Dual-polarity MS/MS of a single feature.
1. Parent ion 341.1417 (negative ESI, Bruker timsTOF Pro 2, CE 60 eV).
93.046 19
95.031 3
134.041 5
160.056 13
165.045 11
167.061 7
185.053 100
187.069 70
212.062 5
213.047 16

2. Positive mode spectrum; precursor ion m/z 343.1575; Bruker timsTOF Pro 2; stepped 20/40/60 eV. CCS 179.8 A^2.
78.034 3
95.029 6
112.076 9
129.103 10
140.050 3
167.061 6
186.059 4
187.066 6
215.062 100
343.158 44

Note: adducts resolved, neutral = 342.1490 from 341.1417 as [M-H]-; 342.1502 from 343.1575 as [M+H]+.
Write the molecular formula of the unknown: C18H19FN4O2. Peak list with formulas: from the [M-H]- precursor, 213.047 C12H6FN2O-; 187.069 C11H8FN2-; 185.053 C11H6FN2-; 165.045 C11H5N2-; 93.046 C5H5N2-. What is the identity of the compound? 1-{2-[(3-fluorophenyl)amino]pyridine-3-carbonyl}piperidine-4-carboxamide. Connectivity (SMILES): NC(=O)C1CCN(C(=O)c2cccnc2Nc2cccc(F)c2)CC1.
